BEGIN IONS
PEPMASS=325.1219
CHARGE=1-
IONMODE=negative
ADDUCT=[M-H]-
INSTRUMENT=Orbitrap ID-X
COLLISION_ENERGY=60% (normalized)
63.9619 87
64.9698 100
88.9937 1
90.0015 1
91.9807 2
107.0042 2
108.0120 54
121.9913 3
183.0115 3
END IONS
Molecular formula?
C15H22N2O4S
Structure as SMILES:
c1ccc(C)c(C(C(=O)O)N2CCC(S(=O)(=O)NCC)C2)c1
